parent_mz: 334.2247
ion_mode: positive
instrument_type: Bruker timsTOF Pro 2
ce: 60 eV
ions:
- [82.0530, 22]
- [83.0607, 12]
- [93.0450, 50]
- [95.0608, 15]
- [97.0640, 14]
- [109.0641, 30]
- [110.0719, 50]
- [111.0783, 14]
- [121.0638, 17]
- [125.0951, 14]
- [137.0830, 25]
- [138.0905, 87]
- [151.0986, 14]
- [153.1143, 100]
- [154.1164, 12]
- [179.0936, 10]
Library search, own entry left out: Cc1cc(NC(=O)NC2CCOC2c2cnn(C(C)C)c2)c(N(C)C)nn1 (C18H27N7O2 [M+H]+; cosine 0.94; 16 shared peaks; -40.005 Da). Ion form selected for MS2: [M+H]+. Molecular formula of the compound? C17H27N5O2. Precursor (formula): C17H28N5O2+. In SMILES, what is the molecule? Cc1cc(NC(=O)NC(C2CC2)C2CCCCO2)c(N(C)C)nn1.
